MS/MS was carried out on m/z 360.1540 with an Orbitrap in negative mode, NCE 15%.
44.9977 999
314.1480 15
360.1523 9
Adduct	[M+HCOO]-
Neutral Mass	315.1558
Candidate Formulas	C15H20F3N3O (-0.2 ppm), C12H21F4N3O2 (-3.8 ppm), C8H17F4N9 (+4.7 ppm); 16 CHNOPSFCl formulas within 5 ppm
Formula	C15H20F3N3O
Precursor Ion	C16H21F3N3O3-
Groups	amide; pyridine; pyrrolidine; trifluoromethyl
Smiles	CC(C)(C)NC(=O)C1CCN(c2cccc(C(F)(F)F)n2)C1
Name	N-tert-butyl-1-[6-(trifluoromethyl)pyridin-2-yl]pyrrolidine-3-carboxamide
